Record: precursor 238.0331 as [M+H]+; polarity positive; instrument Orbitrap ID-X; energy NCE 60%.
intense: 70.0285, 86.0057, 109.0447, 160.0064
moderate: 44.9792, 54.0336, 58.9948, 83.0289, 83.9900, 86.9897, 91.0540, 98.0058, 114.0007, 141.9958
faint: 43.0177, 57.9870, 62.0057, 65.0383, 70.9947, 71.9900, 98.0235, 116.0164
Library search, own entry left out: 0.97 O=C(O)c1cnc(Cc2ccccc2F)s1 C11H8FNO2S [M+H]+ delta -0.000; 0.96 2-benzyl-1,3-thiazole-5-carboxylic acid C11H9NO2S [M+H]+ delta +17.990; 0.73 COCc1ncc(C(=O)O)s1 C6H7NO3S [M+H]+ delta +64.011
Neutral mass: 237.0260
Neutral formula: C11H8FNO2S
Any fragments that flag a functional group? 109.0447 = fluorobenzyl; 91.0540 = benzyl/tropylium
Compound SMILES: O=C(O)c1cnc(Cc2ccc(F)cc2)s1
